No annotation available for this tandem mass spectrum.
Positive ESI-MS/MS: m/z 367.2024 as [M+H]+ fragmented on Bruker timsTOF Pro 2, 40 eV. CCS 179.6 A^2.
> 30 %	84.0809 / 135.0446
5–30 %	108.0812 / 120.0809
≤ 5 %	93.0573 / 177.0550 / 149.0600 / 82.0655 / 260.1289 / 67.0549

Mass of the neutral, [M+H]+ basis: 367.2024 - 1.0073 = 366.1951 Da
My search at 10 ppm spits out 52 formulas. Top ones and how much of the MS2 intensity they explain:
C15H26N8OS +0.3 ppm, 100%
C19H27FN2O4 -1.0 ppm, 100%
C22H26N2O3 +2.1 ppm, 100%
C17H27ClN6O +4.5 ppm, 100%
Candidate C22H26N2O3 preferred (+2.1 ppm, RDBE 11); candidates such as C15H26N8OS achieve the same coverage only with more heteroatom kinds.
Fragment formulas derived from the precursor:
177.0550 C10H9O3+, loss of C12H18N2
135.0446 C8H7O2+, loss of C14H20N2O; methylenedioxybenzyl or methoxybenzoyl
120.0809 C8H10N+, loss of C14H17NO3
108.0812 C7H10N+, loss of C15H17NO3
93.0573 C6H7N+, loss of C16H20NO3
84.0809 C5H10N+, loss of C17H17NO3; tetrahydropyridinium (piperidine type)
These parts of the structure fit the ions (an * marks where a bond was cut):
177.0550 *C(=O)CCc1ccc2c(c1)OCO2
135.0446 *Cc1ccc2c(c1)OCO2
120.0809 *C(*)N(C)c1ccccc1
108.0812 *N(C)c1ccccc1
Match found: C22H26N2O3 / CN(c1ccccc1)C1CCN(C(=O)CCc2ccc3c(c2)OCO3)CC1
